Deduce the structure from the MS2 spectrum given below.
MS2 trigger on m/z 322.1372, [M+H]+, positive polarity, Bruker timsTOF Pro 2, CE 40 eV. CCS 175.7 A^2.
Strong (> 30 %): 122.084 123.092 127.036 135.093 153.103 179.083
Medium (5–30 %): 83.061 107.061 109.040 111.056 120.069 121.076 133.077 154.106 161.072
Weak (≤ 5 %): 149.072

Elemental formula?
C16H17F2N3O2
Output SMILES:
Cn1ccnc1C1OCCC1C(=O)NCc1ccc(F)c(F)c1
